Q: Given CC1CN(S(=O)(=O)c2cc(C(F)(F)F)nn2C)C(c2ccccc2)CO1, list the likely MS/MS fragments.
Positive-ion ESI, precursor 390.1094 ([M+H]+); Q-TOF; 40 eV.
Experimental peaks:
strong (>30%): 212.9949 [C5H4F3N2O2S+]
medium (5-30%): 81.0452 [C4H5N2+] 131.0423 149.0329 [C5H4F3N2+] 150.0407 151.0490 165.0278 177.0641 178.0723 215.0102 250.0462 270.0524
weak (<5%): 103.0547 [C8H7+] 105.0709 123.0060 146.0973 164.0457 169.0044 186.0848 195.0044
Ion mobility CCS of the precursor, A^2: 176.7
